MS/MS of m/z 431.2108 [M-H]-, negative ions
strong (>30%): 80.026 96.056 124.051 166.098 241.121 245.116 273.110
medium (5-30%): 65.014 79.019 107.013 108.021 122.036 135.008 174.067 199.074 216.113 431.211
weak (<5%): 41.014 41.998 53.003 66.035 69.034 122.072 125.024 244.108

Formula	C22H32N4O3S
Precursor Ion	C22H31N4O3S-
Fragments	199.074 C11H9N3O-; 166.098 C8H12N3O-; 124.051 C5H6N3O-; 122.036 C5H4N3O-; 96.056 C4H6N3-
Smiles	CCN(C1CCCCC1)S(=O)(=O)c1ccc(C(=O)Nc2cc(C)nn2C(C)C)cc1
Instrument	Orbitrap ID-X, MSn scans merged into one pseudo-MS2
Collision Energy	stepped or merged NCE 20/40/45/60
